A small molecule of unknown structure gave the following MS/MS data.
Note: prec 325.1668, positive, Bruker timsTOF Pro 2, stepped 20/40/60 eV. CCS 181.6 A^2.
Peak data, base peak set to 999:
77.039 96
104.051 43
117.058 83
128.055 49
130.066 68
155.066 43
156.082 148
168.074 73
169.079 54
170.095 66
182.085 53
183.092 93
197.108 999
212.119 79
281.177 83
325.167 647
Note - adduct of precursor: [M+H]+. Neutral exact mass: 324.1586. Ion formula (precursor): C18H21N4O2+. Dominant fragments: 281.177 C17H21N4+, 197.108 C13H13N2+, 183.092 C12H11N2+, 182.085 C12H10N2+, 104.051 C7H6N+, 77.039 C6H5+. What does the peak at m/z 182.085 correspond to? C12H10N2+. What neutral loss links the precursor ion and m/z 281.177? CO2. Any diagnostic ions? 77.039 = phenyl. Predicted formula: C18H20N4O2. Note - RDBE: 11. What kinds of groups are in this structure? benzene ring; pyrazole. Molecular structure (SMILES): CCCc1nn(Cc2nn(-c3ccccc3)c3c2CCC3)c(=O)o1.
